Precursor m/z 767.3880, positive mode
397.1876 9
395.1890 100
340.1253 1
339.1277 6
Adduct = [2M+Na]+
Formula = C20H28N4OS
Groups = amide, piperidine, pyrazole, thiazole
Smiles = Cc1cnc(C2CCN(C(=O)c3cc(C4CC4)n(C(C)(C)C)n3)CC2)s1
Name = 1-(1-tert-butyl-5-cyclopropyl-1H-pyrazole-3-carbonyl)-4-(5-methyl-1,3-thiazol-2-yl)piperidine
Instrument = Bruker timsTOF Pro 2
Collision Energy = 60 eV
Ccs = 291.8
